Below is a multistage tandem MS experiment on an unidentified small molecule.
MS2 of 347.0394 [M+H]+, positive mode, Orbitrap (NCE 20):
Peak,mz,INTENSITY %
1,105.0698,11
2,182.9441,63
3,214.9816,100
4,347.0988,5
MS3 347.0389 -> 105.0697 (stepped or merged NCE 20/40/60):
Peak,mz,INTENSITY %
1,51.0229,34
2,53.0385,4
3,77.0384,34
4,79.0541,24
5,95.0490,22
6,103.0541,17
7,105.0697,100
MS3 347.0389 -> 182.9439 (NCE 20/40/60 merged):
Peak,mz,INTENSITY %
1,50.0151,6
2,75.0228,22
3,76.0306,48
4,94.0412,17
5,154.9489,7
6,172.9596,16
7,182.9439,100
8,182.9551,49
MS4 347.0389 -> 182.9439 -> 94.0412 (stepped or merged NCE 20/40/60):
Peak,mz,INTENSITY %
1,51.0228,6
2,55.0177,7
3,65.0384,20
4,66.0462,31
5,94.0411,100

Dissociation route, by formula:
C16H16BrN2O2+ -(C8H7BrN2O2)-> C8H9+
C16H16BrN2O2+ -(C9H12N2O)-> C7H4BrO+
1. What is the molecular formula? C16H15BrN2O2
2. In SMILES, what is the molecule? O=C(CCc1ccccc1)NNC(=O)c1ccccc1Br
